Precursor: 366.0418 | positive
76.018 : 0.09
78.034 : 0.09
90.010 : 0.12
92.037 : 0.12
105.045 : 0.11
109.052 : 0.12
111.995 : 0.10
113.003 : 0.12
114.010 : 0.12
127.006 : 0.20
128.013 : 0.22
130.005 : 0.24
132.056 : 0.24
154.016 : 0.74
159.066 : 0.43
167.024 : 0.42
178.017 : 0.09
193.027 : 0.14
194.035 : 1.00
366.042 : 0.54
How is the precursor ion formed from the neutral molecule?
[M+H]+
Molecular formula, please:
C14H12ClN5O3S
What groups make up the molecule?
methoxy, sulfonamide, pyridine, pyrazole, aryl chloride
Structural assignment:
COc1cncc(S(=O)(=O)Nc2ccn(-c3ncccc3Cl)n2)c1
Instrument:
Orbitrap ID-X, MSn scans merged into one pseudo-MS2
Collision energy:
NCE 20/40/45/60 merged
